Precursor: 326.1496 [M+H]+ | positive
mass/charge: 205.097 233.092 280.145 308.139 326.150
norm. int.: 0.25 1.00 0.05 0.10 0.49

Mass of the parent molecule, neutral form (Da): 325.1426. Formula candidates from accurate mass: C10H20F5N3O3 (-0.5 ppm), C18H19N3O3 (-1.0 ppm), C13H20ClN7O (+1.7 ppm), C15H20FN3O4 (-4.5 ppm); 19 CHNOPSFCl formulas within 5 ppm. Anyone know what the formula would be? C18H19N3O3. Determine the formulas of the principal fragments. 308.139 C18H18N3O2+, 280.145 C17H18N3O+, 233.092 C12H13N2O3+, 205.097 C11H13N2O2+. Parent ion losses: H2O (water) to 308.139; CH2O2 (formic acid (or H2O + CO)) to 280.145. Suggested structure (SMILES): O=C(O)c1cccc(N2CCCC(C(=O)Nc3ccccc3)C2)n1. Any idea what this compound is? 6-[3-(phenylcarbamoyl)piperidin-1-yl]pyridine-2-carboxylic acid. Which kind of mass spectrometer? Orbitrap ID-X. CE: 20% (normalized).
